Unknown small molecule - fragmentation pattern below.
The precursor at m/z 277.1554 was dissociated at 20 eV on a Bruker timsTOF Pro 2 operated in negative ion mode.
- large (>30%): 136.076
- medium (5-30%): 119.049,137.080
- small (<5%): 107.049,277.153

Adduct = [M-H]-
Neutral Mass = 278.1630
Precursor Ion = C15H21N2O3-
Fragments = 136.076 C8H10NO-, 119.049 C8H7O-
Formula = C15H22N2O3
Rdbe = 6
Groups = phenol, urea, benzene ring
Smiles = O=C(NCCc1ccccc1O)NC1CCCOCC1
